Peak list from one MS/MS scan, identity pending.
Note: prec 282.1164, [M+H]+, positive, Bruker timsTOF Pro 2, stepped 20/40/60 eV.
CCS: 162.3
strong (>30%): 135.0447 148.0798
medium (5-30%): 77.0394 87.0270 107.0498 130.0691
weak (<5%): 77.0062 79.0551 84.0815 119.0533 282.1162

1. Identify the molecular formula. C14H19NO3S
2. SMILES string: Cc1ccc(O)c(C(=O)N2CCS(=O)CCC2C)c1
3. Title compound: 4-(2-hydroxy-5-methylbenzoyl)-5-methyl-1lambda4,4-thiazepan-1-one
